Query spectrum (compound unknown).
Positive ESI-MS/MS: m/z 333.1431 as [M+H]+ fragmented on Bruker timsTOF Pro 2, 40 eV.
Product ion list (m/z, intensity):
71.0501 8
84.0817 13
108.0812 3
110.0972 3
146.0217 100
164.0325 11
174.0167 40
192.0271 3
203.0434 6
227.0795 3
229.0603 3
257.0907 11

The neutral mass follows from [M+H]+ as 333.1431 - 1.0073 = 332.1358 Da.
62 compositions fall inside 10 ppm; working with C15H19F3N2O3 (+3.2 ppm; RDBE 6).
Taking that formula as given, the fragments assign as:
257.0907 C12H12F3N2O+, loss of C3H8O2
227.0795 C11H10F3N2+, loss of C4H10O3
203.0434 C8H6F3N2O+, loss of C7H14O2
174.0167 C7H3F3NO+, loss of C8H17NO2
146.0217 C6H3F3N+, loss of C9H17NO3
110.0972 C7H12N+, loss of C8H8F3NO3
84.0817 C5H10N+, loss of C10H10F3NO3
71.0501 C4H7O+, loss of C11H13F3N2O2
Parts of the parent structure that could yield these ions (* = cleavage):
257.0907 *CN(CC(*)(C)C)C(=O)c1ccc(C(F)(F)F)cn1
174.0167 *C(=O)c1ccc(C(F)(F)F)cn1
146.0217 *c1ccc(C(F)(F)F)cn1
The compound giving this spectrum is 6-(methoxymethyl)-2,2-dimethyl-4-[5-(trifluoromethyl)pyridine-2-carbonyl]morpholine, C15H19F3N2O3, SMILES COCC1CN(C(=O)c2ccc(C(F)(F)F)cn2)CC(C)(C)O1.
